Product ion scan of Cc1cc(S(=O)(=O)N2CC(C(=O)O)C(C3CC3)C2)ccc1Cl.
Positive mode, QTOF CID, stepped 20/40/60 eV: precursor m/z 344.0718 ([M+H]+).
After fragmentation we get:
89.039 16 C7H5+
99.000 9
109.065 9 C7H9O+
110.097 6 C7H12N+
125.016 100 C7H6Cl+
136.076 7 C8H10NO+
137.084 5 C8H11NO+
153.022 11
188.978 50 C7H6ClO2S+
218.004 18 C8H9ClNO2S+
298.067 5 C14H17ClNO2S+
326.063 40 C15H17ClNO3S+
